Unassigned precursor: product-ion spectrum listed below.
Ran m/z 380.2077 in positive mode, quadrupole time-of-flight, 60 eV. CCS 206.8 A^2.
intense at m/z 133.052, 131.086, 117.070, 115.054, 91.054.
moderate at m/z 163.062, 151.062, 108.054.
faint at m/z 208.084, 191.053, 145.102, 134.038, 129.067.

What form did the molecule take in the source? [M+H]+. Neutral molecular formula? C21H25N5O2. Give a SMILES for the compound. Cn1ncc2c(=O)n(CC(=O)NC3CC(C)(C)CCc4ccccc43)cnc21.
